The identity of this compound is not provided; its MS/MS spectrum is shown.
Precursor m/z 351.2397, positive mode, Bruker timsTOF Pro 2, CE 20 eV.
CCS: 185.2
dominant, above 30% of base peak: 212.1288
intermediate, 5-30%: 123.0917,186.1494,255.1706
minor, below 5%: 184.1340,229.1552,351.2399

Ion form [M+H]+; neutral M computed as 351.2397 - 1.0073 = 350.2324.
Formula: C18H30N4O3, +1.8 ppm, RDBE 6 (one of 20 candidates at 10 ppm).
Breaking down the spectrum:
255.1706 C13H23N2O3+, loss of C5H8N2
229.1552 C11H21N2O3+, loss of C7H10N2
212.1288 C11H18NO3+, loss of C7H13N3
186.1494 C10H20NO2+, loss of C8H11N3O
184.1340 C10H18NO2+, loss of C8H13N3O
123.0917 C7H11N2+, loss of C11H20N2O3
Suggested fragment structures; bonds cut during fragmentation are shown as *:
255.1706 *C(C)NC(=O)N(CC1CCCO1)CC1CCCO1
229.1552 *NC(=O)N(CC1CCCO1)CC1CCCO1
212.1288 *C(=O)N(CC1CCCO1)CC1CCCO1
186.1494 *N(CC1CCCO1)CC1CCCO1
Structure: Cc1c(C(C)NC(=O)N(CC2CCCO2)CC2CCCO2)cnn1C (C18H30N4O3).
Chiral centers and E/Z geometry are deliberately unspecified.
